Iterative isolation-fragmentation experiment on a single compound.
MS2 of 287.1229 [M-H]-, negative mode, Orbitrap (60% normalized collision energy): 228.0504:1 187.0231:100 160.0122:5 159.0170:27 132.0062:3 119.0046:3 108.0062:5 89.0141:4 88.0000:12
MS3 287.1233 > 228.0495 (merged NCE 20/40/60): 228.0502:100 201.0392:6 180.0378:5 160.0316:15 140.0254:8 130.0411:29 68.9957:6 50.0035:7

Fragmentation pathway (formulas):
C11H14F3N6- -(C3H9N)-> C8H5F3N5-
Q: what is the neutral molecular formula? C11H15F3N6
Structure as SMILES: CCN(C)CCNc1ccc2nnc(C(F)(F)F)n2n1
